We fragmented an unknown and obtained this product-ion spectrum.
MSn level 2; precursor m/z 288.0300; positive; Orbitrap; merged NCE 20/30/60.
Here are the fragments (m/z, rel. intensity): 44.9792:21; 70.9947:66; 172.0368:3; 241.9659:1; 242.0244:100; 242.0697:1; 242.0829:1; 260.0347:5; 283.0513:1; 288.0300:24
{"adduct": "[M+H]+", "neutral_mass": "287.0228", "fragments": "260.0347 C11H9F3NOS+, 242.0244 C11H7F3NS+", "neutral_losses": "CO (carbon monoxide) to 260.0347, CH2O2 (formic acid (or H2O + CO)) to 242.0244", "formula": "C12H8F3NO2S", "rdbe": "8", "smiles": "c1ccc(C(F)(F)F)cc1-c1nc(CC(=O)O)cs1"}
